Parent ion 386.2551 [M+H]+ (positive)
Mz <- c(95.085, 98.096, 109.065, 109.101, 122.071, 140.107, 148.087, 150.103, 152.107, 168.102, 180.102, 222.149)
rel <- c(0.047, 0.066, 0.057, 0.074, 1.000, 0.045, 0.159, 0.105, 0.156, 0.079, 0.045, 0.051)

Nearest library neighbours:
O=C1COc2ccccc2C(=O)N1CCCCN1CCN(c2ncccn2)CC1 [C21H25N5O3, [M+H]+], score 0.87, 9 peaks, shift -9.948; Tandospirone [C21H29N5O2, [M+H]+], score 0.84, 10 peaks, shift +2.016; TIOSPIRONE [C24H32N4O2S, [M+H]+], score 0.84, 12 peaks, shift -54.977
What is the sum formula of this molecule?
C21H31N5O2
Assign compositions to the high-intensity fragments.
168.102 C9H14NO2+, 152.107 C9H14NO+, 150.103 C8H12N3+, 148.087 C8H10N3+, 122.071 C6H8N3+
Which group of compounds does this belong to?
Piperazines
Predicted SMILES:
O=C1CC2(CCCC2)CC(=O)N1CCCCN1CCN(c2ncccn2)CC1
Can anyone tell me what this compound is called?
buspirone
Instrument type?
Orbitrap ID-X
CE:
NCE 60%
